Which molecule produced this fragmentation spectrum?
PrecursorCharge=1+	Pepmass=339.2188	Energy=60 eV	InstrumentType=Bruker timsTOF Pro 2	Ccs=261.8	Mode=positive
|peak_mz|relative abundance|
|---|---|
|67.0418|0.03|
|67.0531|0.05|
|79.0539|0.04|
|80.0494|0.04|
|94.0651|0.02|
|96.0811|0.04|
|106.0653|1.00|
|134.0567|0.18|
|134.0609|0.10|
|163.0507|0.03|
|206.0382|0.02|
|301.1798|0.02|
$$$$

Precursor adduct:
[M+H]+
From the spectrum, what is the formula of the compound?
C20H26N4O
Resolved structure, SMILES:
CC1NCCC1C(=O)N1CCc2c(ncn2CCc2ccccc2)C1
Annotated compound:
2-methyl-3-[1-(2-phenylethyl)-1H,4H,5H,6H,7H-imidazo[4,5-c]pyridine-5-carbonyl]pyrrolidine
